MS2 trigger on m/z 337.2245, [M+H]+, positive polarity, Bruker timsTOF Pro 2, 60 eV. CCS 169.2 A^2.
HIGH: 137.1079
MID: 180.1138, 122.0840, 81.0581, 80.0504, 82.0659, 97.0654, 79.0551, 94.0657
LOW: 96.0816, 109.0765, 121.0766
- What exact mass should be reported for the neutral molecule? 336.2161
- Give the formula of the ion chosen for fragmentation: C17H29N4O3+
- What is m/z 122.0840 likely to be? C7H10N2+
- Neutral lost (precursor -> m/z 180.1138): C8H15NO2
- What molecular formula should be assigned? C17H28N4O3
- Which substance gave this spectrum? N-[2-(1,3,5-trimethyl-1H-pyrazol-4-yl)ethyl]-1,8-dioxa-4-azaspiro[5.5]undecane-4-carboxamide
- Candidate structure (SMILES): Cc1nn(C)c(C)c1CCNC(=O)N1CCOC2(CCCOC2)C1
